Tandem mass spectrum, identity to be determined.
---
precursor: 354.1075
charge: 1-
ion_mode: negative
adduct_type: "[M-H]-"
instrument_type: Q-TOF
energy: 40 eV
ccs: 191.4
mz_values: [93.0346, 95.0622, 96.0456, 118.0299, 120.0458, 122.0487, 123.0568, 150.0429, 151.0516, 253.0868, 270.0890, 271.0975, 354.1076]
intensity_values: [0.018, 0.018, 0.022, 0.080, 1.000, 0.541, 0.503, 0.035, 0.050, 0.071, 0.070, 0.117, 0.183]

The [M-H]- assignment implies a neutral mass of 354.1075 + 1.0073 = 355.1148 Da.
Formula: C16H16F3N3O3, +1.1 ppm, RDBE 9 (one of 87 candidates at 10 ppm).
Sub-formulas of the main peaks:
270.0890 C14H12N3O3-, loss of C2H3F3
151.0516 C7H7N2O2-, loss of C9H8F3NO
150.0429 C7H6N2O2-, loss of C9H9F3NO
123.0568 C6H7N2O-, loss of C10H8F3NO2
122.0487 C6H6N2O-, loss of C10H9F3NO2
120.0458 C7H6NO-, loss of C9H9F3N2O2
118.0299 C7H4NO-, loss of C9H11F3N2O2
This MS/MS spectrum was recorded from Cc1nc(C(=O)NCc2ccc(OCC(F)(F)F)cc2)c(=O)[nH]c1C, which has the formula C16H16F3N3O3.
